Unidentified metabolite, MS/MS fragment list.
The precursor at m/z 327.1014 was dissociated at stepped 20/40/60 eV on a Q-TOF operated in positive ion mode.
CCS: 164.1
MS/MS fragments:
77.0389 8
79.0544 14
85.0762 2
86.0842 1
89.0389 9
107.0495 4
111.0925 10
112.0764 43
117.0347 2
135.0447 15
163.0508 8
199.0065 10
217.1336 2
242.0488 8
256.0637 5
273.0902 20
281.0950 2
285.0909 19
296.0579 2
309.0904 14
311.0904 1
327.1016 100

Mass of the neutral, [M+H]+ basis: 327.1014 - 1.0073 = 326.0941 Da
Considering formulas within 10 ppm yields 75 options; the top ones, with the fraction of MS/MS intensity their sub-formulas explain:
C14H18N2O5S +1.5 ppm, 99%
C17H15ClN4O +2.1 ppm, 97%
C16H15N4O2P +2.6 ppm, 99%
C15H11FN6O2 +4.2 ppm, 99%
Explained-intensity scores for C14H18N2O5S and C16H15N4O2P are indistinguishable; the molecular formula is C14H18N2O5S (+1.5 ppm, RDBE 7).
Top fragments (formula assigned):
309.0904 C14H17N2O4S+, loss of water (H2O)
285.0909 C12H17N2O4S+, loss of C2H2O
273.0902 C11H17N2O4S+, loss of C3H2O
135.0447 C8H7O2+, loss of C6H12N2O3S
112.0764 C6H10NO+, loss of C8H9NO4S
111.0925 C6H11N2+, loss of C8H8O5S
79.0544 C6H7+, loss of C8H12N2O5S
Explained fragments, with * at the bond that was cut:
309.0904 *C(=O)Cc1ccc(S(=O)(=O)N2CCC(=O)N(C)CC2)cc1
285.0909 *CN(CCN(*)C)S(=O)(=O)c1ccc(CC(=O)O)cc1
273.0902 *N(C)CCN(*)S(=O)(=O)c1ccc(CC(=O)O)cc1
135.0447 *c1ccc(CC(=O)O)cc1
The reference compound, CN1CCN(S(=O)(=O)c2ccc(CC(=O)O)cc2)CCC1=O, has the formula C14H18N2O5S.
